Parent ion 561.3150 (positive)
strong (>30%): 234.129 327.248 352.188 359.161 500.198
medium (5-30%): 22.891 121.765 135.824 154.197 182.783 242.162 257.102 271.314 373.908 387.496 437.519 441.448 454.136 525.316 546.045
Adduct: [2M+H]+
Formula: C13H20N4O3
Rdbe: 6
Smiles: Cc1nc(C(=O)NCC2(CO)CC23CCNCC3)no1
Name: N-{[1-(hydroxymethyl)-6-azaspiro[2.5]octan-1-yl]methyl}-5-methyl-1,2,4-oxadiazole-3-carboxamide
Instrument: Bruker timsTOF Pro 2
Collision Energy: 40 eV
Ccs: 233.2
